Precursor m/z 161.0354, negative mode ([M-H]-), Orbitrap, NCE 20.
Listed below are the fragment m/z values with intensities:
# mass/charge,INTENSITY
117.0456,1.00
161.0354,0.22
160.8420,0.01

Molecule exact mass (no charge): 162.0429. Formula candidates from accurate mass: C8H6N2O2 (-1.5 ppm). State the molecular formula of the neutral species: C8H6N2O2. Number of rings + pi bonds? 7.
